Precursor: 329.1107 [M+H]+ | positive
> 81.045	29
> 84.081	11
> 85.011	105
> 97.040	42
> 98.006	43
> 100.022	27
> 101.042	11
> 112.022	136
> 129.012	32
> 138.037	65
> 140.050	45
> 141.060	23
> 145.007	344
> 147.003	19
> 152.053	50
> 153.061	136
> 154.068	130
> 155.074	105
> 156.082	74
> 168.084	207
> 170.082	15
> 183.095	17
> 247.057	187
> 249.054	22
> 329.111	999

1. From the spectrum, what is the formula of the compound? C13H20N4O2S2
2. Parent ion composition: C13H21N4O2S2+
3. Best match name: N-[2-(2-tert-butyl-1,3-thiazol-4-yl)ethyl]-1-methyl-1H-pyrazole-4-sulfonamide
4. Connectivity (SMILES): Cn1cc(S(=O)(=O)NCCc2csc(C(C)(C)C)n2)cn1
5. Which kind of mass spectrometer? Bruker timsTOF Pro 2
6. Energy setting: stepped 20/40/60 eV
7. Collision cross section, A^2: 172.4
